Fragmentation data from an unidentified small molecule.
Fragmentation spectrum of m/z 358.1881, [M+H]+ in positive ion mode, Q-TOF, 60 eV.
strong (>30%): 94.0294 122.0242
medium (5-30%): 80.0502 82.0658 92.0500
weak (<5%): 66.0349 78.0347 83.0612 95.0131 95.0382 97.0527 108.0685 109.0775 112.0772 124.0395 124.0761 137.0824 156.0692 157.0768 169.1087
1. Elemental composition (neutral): C18H23N5O3
2. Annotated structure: COC1CN(C(=O)c2ccc(OC3CCCC3)nc2)CC1c1c[nH]nn1
